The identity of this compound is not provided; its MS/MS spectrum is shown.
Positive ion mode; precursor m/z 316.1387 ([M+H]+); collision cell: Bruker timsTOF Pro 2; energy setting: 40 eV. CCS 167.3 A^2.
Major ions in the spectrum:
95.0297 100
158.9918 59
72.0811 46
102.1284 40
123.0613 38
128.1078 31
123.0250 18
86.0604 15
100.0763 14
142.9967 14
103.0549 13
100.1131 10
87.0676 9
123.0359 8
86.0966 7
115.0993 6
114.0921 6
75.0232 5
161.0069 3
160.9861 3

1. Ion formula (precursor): C15H23FNO3S+
2. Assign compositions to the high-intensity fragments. 158.9918 C6H4FO2S+; 95.0297 C6H4F+; 72.0811 C4H10N+
3. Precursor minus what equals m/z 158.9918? C9H19NO
4. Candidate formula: C15H22FNO3S
5. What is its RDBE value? 5
6. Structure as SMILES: CCCN(CCC)C(=O)C(C)S(=O)(=O)c1ccc(F)cc1
